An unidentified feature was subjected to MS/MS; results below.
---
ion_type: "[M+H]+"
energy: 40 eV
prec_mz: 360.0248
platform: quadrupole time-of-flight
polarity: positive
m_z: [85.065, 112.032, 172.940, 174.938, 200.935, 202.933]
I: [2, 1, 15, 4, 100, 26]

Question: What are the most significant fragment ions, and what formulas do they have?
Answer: 200.935 C7H3BrFO+; 172.940 C6H3BrF+
Question: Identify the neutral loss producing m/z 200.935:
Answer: C7H13NO3
Question: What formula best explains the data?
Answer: C14H15BrFNO4
Question: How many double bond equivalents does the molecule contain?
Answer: 7
Question: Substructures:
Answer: carboxylic acid; amide; benzene ring; aryl fluoride; aryl bromide
Question: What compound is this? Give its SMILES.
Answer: O=C(O)CN(C(=O)c1cc(F)ccc1Br)C1CCOCC1
